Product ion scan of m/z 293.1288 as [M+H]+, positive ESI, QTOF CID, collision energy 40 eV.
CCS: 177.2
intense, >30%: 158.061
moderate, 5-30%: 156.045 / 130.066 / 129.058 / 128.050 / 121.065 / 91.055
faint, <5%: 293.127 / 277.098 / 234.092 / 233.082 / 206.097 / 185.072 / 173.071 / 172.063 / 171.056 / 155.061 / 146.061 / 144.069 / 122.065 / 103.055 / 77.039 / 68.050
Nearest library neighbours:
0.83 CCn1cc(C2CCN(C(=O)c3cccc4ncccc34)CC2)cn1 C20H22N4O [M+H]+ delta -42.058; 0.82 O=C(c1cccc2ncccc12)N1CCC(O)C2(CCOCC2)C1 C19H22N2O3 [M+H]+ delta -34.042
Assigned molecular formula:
C18H16N2O2
What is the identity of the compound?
N-[(3-methoxyphenyl)methyl]quinoline-5-carboxamide
Structure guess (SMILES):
COc1cccc(CNC(=O)c2cccc3ncccc23)c1
